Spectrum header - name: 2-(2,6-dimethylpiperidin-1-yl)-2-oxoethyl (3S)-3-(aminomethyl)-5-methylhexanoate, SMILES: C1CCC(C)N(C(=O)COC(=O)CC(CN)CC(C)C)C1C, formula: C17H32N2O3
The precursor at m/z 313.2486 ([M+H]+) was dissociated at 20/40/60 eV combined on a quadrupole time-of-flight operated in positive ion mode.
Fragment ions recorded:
# mz|INTENSITY
102.0555|2
112.1128|10
142.1234|49
154.1233|7
172.1339|100
295.2383|7
